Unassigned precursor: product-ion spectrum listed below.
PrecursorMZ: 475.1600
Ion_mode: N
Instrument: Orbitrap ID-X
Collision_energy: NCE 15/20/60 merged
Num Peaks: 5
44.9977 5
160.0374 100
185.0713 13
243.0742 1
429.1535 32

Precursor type [M+HCOO]-; M(neutral) = 475.1600 - 44.9982 = 430.1618 Da.
97 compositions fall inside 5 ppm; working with C22H21F3N4O2 (+0.3 ppm; RDBE 13).
Interpreting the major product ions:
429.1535 C22H20F3N4O2-, loss of formic acid from the adduct (CH2O2)
185.0713 C11H9N2O-, loss of C12H13F3N2O3
160.0374 C7H5F3N-, loss of C16H17N3O4
Annotation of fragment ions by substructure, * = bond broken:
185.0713 *n1nc(-c2ccc(C)cc2)ccc1=O
160.0374 *Nc1cccc(C(F)(F)F)c1
Annotation: Cc1ccc(-c2ccc(=O)n(CCCNC(=O)Nc3cccc(C(F)(F)F)c3)n2)cc1, C22H21F3N4O2
